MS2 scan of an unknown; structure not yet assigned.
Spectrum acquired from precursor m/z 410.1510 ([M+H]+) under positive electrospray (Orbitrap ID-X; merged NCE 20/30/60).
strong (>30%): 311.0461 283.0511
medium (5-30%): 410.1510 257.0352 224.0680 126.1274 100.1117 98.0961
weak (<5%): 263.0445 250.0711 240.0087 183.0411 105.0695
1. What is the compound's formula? C20H22F3N3OS
2. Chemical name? 1-(3-methylpiperidin-1-yl)-2-{[4-phenyl-6-(trifluoromethyl)pyrimidin-2-yl]sulfanyl}propan-1-one
3. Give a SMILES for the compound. CC1CCCN(C(=O)C(C)Sc2nc(-c3ccccc3)cc(C(F)(F)F)n2)C1
